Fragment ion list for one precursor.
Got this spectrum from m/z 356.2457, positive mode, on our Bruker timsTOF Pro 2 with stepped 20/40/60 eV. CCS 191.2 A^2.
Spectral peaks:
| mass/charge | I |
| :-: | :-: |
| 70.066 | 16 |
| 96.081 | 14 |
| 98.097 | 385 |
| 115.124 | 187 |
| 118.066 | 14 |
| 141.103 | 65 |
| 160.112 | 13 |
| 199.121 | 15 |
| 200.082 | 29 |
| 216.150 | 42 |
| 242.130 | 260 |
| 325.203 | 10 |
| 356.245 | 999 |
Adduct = [M+H]+
Neutral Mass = 355.2372
Precursor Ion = C20H30N5O+
Fragments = 242.130 C14H16N3O+, 216.150 C13H18N3+, 141.103 C7H13N2O+, 115.124 C6H15N2+, 98.097 C6H12N+
Formula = C20H29N5O
Rdbe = 9
Groups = tertiary amine, urea, benzene ring, piperidine, pyrazole
Smiles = c1cccc(-n2ncc(NC(=O)NC3CCN(C)CC3)c2C(C)C)c1C
Name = 3-[1-(2-methylphenyl)-5-(propan-2-yl)-1H-pyrazol-4-yl]-1-(1-methylpiperidin-4-yl)urea
